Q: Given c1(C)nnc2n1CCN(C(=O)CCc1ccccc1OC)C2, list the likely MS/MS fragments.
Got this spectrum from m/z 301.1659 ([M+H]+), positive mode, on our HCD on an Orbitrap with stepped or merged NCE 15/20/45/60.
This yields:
44.0493 / 8
91.0539 / 12
93.0695 / 6
96.0553 / 3
109.0644 / 4
114.0658 / 13
119.0600 / 3
121.0644 / 27
135.0801 / 4
137.0819 / 8
139.0974 / 15
301.1659 / 100
